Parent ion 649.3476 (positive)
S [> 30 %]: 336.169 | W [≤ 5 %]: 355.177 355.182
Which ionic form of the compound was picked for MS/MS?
[2M+Na]+
Molecular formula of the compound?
C18H23N3O2
Instrument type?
Bruker timsTOF Pro 2
Collision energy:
40 eV
Collision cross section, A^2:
250.6
